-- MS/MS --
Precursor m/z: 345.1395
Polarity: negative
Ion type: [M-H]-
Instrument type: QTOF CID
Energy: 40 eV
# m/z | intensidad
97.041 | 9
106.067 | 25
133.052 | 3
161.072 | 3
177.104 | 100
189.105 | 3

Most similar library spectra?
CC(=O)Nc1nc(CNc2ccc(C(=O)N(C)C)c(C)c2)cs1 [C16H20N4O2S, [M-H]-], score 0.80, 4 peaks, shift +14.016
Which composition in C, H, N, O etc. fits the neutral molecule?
C17H22N4O2S
Name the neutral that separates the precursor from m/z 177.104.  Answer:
C7H8N2OS
Report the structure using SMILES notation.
c1cc(NCc2csc(CC(=O)NC)n2)c(C)cc1C(=O)NCC
Exam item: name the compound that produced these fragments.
N-ethyl-3-methyl-4-[({2-[(methylcarbamoyl)methyl]-1,3-thiazol-4-yl}methyl)amino]benzamide
